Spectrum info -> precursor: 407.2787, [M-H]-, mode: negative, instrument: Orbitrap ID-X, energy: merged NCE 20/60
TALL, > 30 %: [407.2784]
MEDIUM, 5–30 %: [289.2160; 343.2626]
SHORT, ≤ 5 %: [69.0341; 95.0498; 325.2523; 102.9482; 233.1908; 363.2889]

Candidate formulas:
C28H40S (+2.2 ppm), C18H38F2N6S (+3.2 ppm), C24H40O5 (-3.9 ppm); 15 CHNOPSFCl formulas within 5 ppm
Which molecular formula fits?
C24H40O5
Major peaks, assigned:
343.2626 C23H35O2-, 289.2160 C19H29O2-, 69.0341 C4H5O-
Chemical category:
Bile acids, alcohols and derivatives
Natural-product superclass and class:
Terpenoids > Steroids
Deduced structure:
OC1CC2CC(O)CCC2(C)C2CC(O)C3(C)C(C(C)CCC(=O)O)CCC3C12
Has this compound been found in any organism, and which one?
Homo sapiens, Caenorhabditis elegans
